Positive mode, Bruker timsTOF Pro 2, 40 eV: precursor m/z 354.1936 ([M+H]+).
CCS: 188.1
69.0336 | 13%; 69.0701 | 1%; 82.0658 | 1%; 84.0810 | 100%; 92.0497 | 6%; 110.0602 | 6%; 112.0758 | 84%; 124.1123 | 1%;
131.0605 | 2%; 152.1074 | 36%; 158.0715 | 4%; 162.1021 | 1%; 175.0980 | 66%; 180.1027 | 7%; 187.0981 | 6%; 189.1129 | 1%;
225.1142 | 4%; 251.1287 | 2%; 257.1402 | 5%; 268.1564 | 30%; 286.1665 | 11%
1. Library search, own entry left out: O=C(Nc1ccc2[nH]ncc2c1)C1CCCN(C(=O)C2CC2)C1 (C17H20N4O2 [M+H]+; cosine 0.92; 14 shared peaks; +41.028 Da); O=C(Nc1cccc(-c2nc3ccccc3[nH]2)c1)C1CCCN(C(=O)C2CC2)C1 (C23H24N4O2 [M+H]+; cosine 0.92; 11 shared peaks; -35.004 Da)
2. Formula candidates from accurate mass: C19H23N5O2 (+3.3 ppm), C11H24F5N5O2 (+3.7 ppm), C14H23F4N5O (+6.9 ppm); 33 CHNOPSFCl formulas within 10 ppm
3. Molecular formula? C19H23N5O2
4. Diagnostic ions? 84.0810 = tetrahydropyridinium (piperidine type)
5. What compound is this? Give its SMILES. O=C(Nc1cnn(Cc2ccccn2)c1)C1CCCN(C(=O)C2CC2)C1
